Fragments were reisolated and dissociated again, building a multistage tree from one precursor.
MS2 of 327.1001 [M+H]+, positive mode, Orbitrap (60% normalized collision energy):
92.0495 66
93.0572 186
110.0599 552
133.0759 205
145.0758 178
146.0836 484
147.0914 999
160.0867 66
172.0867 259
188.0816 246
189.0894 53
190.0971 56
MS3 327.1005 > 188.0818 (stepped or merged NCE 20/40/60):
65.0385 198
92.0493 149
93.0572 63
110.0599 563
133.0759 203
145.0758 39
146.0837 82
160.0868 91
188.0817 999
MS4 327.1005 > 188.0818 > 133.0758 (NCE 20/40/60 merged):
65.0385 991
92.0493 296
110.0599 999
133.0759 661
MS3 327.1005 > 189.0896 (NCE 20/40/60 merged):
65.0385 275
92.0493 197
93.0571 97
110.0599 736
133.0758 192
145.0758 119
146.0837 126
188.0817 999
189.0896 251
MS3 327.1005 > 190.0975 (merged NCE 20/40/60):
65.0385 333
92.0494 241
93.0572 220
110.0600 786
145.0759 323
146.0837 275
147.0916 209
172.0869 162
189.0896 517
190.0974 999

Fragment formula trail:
C17H16ClN4O+ -(C7H6ClN)-> C10H10N3O+ -(C2HNO)-> C8H9N2+
C17H16ClN4O+ -(C7H4ClN)-> C10H12N3O+
formula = C17H15ClN4O
smiles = Cc1ccc2nc(C)c(C(=O)NN=Cc3cccc(Cl)c3)n2c1
